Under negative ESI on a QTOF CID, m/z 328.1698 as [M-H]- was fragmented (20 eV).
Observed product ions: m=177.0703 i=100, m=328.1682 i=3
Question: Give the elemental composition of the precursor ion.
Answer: C15H26N3O3S-
Question: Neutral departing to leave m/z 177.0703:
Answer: C9H13NO
Question: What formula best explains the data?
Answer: C15H27N3O3S
Question: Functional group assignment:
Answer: sulfonamide, urea, piperidine
Question: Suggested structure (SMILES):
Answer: C1CC(CNC(=O)N2CCC(CS(N)(=O)=O)CC2)(C2CC2)C1
Question: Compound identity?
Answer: N-[(1-cyclopropylcyclobutyl)methyl]-4-(sulfamoylmethyl)piperidine-1-carboxamide
